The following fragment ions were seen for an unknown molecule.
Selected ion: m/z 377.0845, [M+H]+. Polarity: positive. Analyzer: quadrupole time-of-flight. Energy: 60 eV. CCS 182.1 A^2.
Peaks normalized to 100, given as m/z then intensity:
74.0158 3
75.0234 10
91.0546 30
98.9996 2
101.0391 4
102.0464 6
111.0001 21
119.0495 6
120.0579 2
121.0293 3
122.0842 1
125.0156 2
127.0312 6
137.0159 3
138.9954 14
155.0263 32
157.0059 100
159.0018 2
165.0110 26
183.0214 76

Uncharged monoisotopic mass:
376.0761
Precursor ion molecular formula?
C17H18ClN4O2S+
Which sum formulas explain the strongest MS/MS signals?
183.0214 C9H8ClO2+; 155.0263 C8H8ClO+; 91.0546 C7H7+
What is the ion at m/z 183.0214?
C9H8ClO2+
Seeing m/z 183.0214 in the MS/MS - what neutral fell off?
C8H10N4S
Diagnostic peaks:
91.0546 = benzyl/tropylium
What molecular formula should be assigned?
C17H17ClN4O2S
Calc. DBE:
11
Contained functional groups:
thioether; benzene ring; pyrimidine; aryl chloride
Propose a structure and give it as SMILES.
Cc1nc2nc(SCc3cc(Cl)c4c(c3)OCCO4)nn2c(C)c1C
